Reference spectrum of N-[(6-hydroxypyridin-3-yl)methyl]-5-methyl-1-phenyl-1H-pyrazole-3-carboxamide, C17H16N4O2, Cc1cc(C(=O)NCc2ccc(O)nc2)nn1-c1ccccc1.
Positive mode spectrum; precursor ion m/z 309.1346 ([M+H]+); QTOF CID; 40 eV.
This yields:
(80.050,0.12) C5H6N+ | (108.045,0.71) C6H6NO+ | (118.065,0.17) | (132.082,0.06) | (157.077,0.08) C10H9N2+ | (159.092,1.00) C10H11N2+ | (185.072,0.73) C11H9N2O+ | (202.098,0.38) C11H12N3O+
Ion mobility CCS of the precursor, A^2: 174.5
